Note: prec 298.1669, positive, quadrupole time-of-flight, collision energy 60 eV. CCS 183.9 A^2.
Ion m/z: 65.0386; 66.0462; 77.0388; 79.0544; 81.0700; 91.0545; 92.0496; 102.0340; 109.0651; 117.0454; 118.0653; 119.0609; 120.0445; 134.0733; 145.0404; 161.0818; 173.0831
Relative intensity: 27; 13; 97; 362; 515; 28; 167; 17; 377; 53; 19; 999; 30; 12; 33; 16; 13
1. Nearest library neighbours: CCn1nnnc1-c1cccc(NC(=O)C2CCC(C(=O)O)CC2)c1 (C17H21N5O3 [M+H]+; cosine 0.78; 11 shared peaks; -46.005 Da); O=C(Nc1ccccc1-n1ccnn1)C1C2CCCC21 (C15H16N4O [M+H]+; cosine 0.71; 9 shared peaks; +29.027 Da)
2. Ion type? [M+H]+
3. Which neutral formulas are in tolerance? C16H19N5O (+2.2 ppm), C14H24N3O2P (-3.3 ppm), C8H23N7O3S (+4.4 ppm), C10H21F2N5O3 (-5.5 ppm); 19 CHNOPSFCl formulas within 10 ppm
4. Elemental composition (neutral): C16H19N5O
5. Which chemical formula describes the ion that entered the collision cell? C16H20N5O+
6. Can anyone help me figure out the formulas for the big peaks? 109.0651 C7H9O+, 92.0496 C6H6N+, 81.0700 C6H9+, 79.0544 C6H7+, 77.0388 C6H5+
7. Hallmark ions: 77.0388 = phenyl
8. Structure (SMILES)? C(=O)(Nc1ccc(-c2n[nH]c(CN)n2)cc1)C1C2CCCC21
9. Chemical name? N-{4-[5-(aminomethyl)-1H-1,2,4-triazol-3-yl]phenyl}bicyclo[3.1.0]hexane-6-carboxamide
